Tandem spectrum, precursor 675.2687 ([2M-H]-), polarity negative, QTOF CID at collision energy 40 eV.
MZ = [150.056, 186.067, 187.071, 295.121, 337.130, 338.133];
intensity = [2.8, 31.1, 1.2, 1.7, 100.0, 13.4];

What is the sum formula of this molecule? C18H18N4O3. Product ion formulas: 337.130 C18H17N4O3-, 186.067 C10H8N3O-. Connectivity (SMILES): CC(=O)Nc1cccc(OCCNC(=O)c2ccc3[nH]cnc3c2)c1.
